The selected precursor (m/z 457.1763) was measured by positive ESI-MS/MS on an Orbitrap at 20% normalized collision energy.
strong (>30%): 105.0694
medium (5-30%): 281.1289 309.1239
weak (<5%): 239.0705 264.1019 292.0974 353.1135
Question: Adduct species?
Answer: [M+H]+
Question: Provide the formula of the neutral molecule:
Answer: C27H24N2O5
Question: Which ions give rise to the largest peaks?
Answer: 309.1239 C18H17N2O3+, 281.1289 C17H17N2O2+, 105.0694 C8H9+
Question: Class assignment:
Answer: Benzenoids > Benzene and substituted derivatives > Biphenyls and derivatives
Question: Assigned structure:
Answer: Cc1noc(-c2ccc(-c3ccc(CC(=O)O)cc3)cc2)c1NC(=O)OC(C)c1ccccc1
